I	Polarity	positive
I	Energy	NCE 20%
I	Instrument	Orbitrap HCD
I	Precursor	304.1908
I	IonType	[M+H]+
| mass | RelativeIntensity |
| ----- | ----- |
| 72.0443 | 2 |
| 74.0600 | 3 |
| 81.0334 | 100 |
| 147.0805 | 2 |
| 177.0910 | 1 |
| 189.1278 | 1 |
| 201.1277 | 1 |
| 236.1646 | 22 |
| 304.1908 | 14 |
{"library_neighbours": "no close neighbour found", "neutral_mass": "303.1834", "candidate_formulas": "C18H25NO3 (+0.3 ppm), C13H26ClN5O (+3.1 ppm), C15H26FNO4 (-3.5 ppm), C12H26N5O2P (+3.7 ppm), C13H25F4NO2 (+4.6 ppm); 8 CHNOPSFCl formulas within 5 ppm", "formula": "C18H25NO3", "fragments": "236.1646 C14H22NO2+; 81.0334 C5H5O+", "name": "1-[(2-furylmethyl)amino]-3-(2-isopropyl-5-methylphenoxy)-2-propanol", "smiles": "Cc1ccc(C(C)C)c(OCC(O)CNCc2ccco2)c1"}
